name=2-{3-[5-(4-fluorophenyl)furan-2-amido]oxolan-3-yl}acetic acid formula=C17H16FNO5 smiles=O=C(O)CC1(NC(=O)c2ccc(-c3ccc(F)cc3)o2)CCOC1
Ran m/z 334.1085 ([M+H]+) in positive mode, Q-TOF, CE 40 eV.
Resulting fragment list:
83.0502 / 5 = C5H7O+, 111.0450 / 5, 129.0556 / 6 = C6H9O3+, 133.0458 / 54 = C9H6F+, 135.0615 / 2 = C9H8F+, 163.0565 / 2 = C10H8FO+, 173.0770 / 2, 189.0353 / 100 = C11H6FO2+, 201.0717 / 2, 206.0625 / 14 = C11H9FNO2+, 228.0830 / 3 = C14H11FNO+, 274.0882 / 5 = C15H13FNO3+
